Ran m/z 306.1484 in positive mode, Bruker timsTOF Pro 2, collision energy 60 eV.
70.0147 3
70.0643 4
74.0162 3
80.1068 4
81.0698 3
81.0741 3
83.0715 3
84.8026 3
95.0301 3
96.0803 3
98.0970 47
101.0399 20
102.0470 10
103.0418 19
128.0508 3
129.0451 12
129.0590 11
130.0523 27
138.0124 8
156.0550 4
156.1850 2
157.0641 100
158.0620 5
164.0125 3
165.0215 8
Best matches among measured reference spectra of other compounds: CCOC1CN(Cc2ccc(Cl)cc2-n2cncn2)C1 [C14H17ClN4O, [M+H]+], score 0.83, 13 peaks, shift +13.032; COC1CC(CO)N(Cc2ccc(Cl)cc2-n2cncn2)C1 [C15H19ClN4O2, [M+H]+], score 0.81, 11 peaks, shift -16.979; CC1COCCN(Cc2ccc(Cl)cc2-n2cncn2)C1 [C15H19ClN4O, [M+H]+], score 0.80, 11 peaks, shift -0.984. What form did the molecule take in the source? [M+H]+. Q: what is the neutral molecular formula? C15H20ClN5. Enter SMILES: c1ncnn1-c1cc(Cl)ccc1CNC1CCNC(C)C1. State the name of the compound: N-{[4-chloro-2-(1H-1,2,4-triazol-1-yl)phenyl]methyl}-2-methylpiperidin-4-amine.
